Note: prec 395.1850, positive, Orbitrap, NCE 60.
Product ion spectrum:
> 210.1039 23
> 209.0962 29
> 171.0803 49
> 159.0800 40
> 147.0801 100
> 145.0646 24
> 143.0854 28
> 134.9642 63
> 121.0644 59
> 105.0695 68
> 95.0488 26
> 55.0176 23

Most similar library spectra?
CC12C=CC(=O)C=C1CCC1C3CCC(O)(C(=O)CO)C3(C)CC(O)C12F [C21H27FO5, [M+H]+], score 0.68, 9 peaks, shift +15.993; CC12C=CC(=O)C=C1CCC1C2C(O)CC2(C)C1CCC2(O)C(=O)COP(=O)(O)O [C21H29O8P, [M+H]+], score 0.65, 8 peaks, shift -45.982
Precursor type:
[M+H]+
Candidate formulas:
C15H20F2N10O (-3.1 ppm), C21H27FO6 (-3.7 ppm), C17H24ClFN8 (-4.9 ppm); 51 CHNOPSFCl formulas within 5 ppm
Neutral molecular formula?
C21H27FO6
Annotate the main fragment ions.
171.0803 C12H11O+; 159.0800 C11H11O+; 147.0801 C10H11O+; 121.0644 C8H9O+; 105.0695 C8H9+
Report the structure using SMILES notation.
CC12C=CC(=O)C=C1CCC1C3CC(O)C(O)(C(=O)CO)C3(C)CC(O)C12F
Chemical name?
triamcinolone
